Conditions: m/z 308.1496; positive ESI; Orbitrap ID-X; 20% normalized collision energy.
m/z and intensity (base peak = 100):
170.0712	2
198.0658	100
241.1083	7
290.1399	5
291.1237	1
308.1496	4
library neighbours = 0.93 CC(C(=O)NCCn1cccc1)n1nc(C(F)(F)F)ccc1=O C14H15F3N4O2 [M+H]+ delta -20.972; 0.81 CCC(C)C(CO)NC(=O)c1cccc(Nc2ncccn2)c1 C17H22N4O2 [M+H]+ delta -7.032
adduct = [M+H]+
neutral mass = 307.1433
formula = C17H17N5O
precursor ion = C17H18N5O+
fragments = 290.1399 C17H16N5+; 241.1083 C13H13N4O+; 198.0658 C11H8N3O+
smiles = O=C(NCCn1cccc1)c1cccc(Nc2ncccn2)c1
